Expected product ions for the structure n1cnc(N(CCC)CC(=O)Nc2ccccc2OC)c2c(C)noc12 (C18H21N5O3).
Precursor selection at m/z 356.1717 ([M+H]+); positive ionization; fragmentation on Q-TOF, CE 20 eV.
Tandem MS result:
(162.067,7),(163.063,4),(164.075,5),(176.083,16),(194.093,2),(202.062,2),(205.109,21),(233.104,45),(255.114,3),(299.151,6),(312.135,2),(314.125,4),(314.161,3),(325.130,28),(356.172,100)
Collision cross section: 189.3
